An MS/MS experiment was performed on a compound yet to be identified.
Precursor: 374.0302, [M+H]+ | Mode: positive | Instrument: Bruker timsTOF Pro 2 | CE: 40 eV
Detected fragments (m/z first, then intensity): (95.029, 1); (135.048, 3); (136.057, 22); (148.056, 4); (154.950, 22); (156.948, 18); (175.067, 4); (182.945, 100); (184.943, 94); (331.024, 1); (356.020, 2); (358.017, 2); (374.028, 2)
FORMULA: C17H13BrFN3O
SMILES: Cc1c(NC(=O)c2cccc(Br)c2)cnn1-c1ccccc1F
